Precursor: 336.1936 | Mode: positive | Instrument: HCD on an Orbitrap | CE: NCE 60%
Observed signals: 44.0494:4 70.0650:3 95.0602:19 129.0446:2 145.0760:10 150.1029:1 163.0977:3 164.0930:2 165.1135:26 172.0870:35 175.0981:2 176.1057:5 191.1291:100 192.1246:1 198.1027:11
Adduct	[M+H]+
Precursor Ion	C18H22N7+
Formula	C18H21N7
Rdbe	12
Groups	aniline nitrogen; benzene ring; piperazine; pyrimidine
Smiles	CN(C)c1cc(N2CCN(c3ncnc4ccccc34)CC2)ncn1
Name	N,N-dimethyl-6-[4-(quinazolin-4-yl)piperazin-1-yl]pyrimidin-4-amine
